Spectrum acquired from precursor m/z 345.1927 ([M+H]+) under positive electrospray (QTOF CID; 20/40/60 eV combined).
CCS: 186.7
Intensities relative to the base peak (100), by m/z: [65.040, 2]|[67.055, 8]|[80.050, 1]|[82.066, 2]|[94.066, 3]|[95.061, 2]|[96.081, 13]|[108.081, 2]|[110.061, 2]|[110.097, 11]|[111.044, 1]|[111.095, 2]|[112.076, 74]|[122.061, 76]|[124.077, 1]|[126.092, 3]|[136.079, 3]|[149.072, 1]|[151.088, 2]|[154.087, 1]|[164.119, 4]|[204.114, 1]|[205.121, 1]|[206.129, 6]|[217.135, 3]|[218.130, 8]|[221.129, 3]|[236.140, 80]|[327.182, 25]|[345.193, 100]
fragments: 327.182 C18H23N4O2+, 236.140 C12H18N3O2+, 122.061 C7H8NO+, 112.076 C6H10NO+, 96.081 C6H10N+
formula: C18H24N4O3
groups: alcohol, tertiary amine, piperidine
smiles: OC1(Cc2nc(C3CC3)no2)CCCN(Cc2ncc(C3CC3)o2)C1
